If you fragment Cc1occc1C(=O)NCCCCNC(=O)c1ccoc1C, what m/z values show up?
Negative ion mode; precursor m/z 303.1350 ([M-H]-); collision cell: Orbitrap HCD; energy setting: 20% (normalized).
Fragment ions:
strong (>30%): 303.1351 [C16H19N2O4-]
medium (5-30%): 41.9980 [CNO-], 81.0340 [C5H5O-], 124.0398 [C6H6NO2-], 221.0930 [C11H13N2O3-]
weak (<5%): 178.0867 [C10H12NO2-]
